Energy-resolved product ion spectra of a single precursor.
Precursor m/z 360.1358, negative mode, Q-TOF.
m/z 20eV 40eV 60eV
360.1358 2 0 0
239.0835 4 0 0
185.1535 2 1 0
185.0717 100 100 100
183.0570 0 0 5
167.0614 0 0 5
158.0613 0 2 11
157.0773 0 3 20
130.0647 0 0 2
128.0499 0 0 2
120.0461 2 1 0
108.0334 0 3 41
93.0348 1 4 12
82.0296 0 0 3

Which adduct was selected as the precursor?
[M-H]-
Fragmentation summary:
185.0717 C11H9N2O-; 158.0613 C10H8NO-; 157.0773 C10H9N2-; 108.0334 C5H4N2O-; 93.0348 C6H5O-
Molecular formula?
C21H19N3O3
Translate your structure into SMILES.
O=C(CCNC(=O)c1ccccc1)Nc1cccnc1Oc1ccccc1
